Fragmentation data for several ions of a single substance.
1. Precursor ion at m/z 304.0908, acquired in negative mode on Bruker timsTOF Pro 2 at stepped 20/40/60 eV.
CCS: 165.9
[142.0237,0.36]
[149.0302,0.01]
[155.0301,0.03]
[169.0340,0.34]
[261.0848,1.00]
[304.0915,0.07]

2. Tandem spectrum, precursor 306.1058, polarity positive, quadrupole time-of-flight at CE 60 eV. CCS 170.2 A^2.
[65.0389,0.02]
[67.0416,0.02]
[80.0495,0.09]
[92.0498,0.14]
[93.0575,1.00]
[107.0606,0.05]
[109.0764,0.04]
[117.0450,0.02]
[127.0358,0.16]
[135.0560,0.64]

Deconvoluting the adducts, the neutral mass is 305.0981 from 304.0908 as [M-H]-, 305.0985 from 306.1058 as [M+H]+.
Q: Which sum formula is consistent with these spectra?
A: C15H13F2N3O2
Q: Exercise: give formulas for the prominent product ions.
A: from the [M+H]+ precursor, 127.0358 C7H5F2+, 107.0606 C6H7N2+, 93.0575 C6H7N+, 92.0498 C6H6N+, 80.0495 C5H6N+
Q: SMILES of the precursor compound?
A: O=C(NCc1cccnc1)NC1COc2cc(F)cc(F)c21
